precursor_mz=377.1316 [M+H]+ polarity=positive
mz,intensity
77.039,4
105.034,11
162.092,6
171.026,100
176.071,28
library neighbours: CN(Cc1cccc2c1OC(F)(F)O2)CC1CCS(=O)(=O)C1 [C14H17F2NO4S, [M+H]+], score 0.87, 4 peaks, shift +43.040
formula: C19H18F2N2O4
groups: amide; benzene ring; pyridine
smiles: CN(Cc1ccc2c(c1)OC(F)(F)O2)C(=O)c1cc2c([nH]c1=O)CCCC2
instrument: Bruker timsTOF Pro 2
collision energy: 40 eV
ccs: 187.0
